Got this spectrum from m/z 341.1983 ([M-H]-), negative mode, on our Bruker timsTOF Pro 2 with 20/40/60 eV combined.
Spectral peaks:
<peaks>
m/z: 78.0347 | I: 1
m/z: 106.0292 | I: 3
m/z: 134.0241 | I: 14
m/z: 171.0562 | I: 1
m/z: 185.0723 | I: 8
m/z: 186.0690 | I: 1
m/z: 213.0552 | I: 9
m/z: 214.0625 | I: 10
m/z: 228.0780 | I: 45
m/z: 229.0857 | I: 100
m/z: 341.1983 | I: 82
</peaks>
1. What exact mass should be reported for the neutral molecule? 342.2056
2. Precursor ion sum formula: C19H25N4O2-
3. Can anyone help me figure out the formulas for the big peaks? 229.0857 C12H11N3O2-, 228.0780 C12H10N3O2-, 214.0625 C11H8N3O2-, 213.0552 C11H7N3O2-, 185.0723 C11H9N2O-, 134.0241 C7H4NO2-
4. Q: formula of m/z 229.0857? C12H11N3O2-
5. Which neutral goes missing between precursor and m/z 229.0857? C7H14N
6. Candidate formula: C19H26N4O2
7. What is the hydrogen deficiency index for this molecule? 9
8. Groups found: amide, tertiary amine, benzene ring, pyrrolidine, pyrazole
9. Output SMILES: Cc1c(C(=O)Nc2ccc(OCCN3CCC(C)C3)cc2)cnn1C
